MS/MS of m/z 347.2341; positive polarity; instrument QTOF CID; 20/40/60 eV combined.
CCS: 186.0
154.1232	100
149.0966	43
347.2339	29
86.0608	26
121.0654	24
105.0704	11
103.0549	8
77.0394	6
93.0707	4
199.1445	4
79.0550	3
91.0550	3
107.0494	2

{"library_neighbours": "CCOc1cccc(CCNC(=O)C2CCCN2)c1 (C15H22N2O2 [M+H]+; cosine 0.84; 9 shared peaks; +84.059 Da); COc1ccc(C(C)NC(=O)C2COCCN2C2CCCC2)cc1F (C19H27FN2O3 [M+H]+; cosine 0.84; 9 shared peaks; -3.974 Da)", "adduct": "[M+H]+", "formula": "C20H30N2O3", "fragments": "154.1232 C9H16NO+, 149.0966 C10H13O+, 86.0608 C4H8NO+", "rdbe": "7", "smiles": "CCOc1ccccc1C(C)NC(=O)C1COCCN1C1CCCC1", "name": "4-cyclopentyl-N-[1-(2-ethoxyphenyl)ethyl]morpholine-3-carboxamide"}
